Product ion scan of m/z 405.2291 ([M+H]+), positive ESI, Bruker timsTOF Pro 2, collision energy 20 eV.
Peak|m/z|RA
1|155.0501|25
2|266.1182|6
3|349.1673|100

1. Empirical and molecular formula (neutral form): C24H28N4O2
2. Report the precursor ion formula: C24H29N4O2+
3. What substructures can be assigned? amide, benzene ring, piperidine, pyrazole
4. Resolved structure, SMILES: n1c(NC(=O)C2CCN(C(=O)c3cccc4ccccc34)CC2)ccn1C(C)(C)C
